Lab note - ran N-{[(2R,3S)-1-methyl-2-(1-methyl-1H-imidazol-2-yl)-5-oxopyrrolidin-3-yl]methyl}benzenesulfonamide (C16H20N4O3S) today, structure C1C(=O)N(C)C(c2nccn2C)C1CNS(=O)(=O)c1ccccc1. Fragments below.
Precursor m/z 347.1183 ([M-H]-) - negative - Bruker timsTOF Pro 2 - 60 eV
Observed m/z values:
77.0388 3 C6H5-
78.9725 8 HNO2S-
79.9804 13 H2NO2S-
81.0443 3 C4H5N2-
92.0498 100 C6H6N-
93.0335 4 C6H5O-
121.0746 2
125.0731 3 C6H9N2O-
141.0005 19 C6H5O2S-
156.0123 87 C6H6NO2S-
CCS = 200.0
